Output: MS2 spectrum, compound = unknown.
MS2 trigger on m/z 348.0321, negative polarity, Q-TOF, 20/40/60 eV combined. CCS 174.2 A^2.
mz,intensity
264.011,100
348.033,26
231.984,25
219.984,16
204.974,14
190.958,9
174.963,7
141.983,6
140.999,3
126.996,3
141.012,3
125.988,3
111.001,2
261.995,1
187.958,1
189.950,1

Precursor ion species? [M-H]-
Proposed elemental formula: C13H16ClNO6S
SMILES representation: COc1cc(Cl)ccc1S(=O)(=O)N1CCOC(CC(=O)O)C1
Which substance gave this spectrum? 2-[4-(4-chloro-2-methoxybenzenesulfonyl)morpholin-2-yl]acetic acid
